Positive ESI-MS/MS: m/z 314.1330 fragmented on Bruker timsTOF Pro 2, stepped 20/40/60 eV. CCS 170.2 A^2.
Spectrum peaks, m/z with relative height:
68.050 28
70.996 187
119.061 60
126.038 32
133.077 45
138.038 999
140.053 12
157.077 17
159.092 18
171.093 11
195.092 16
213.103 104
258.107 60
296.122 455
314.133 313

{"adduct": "[M+H]+", "formula": "C17H19N3OS", "name": "5-[(2-cyclopropyl-1,3-thiazol-4-yl)methyl]-3-methyl-2,3,4,5-tetrahydro-1H-1,5-benzodiazepin-2-one", "smiles": "s1cc(CN2CC(C)C(=O)Nc3ccccc32)nc1C1CC1"}
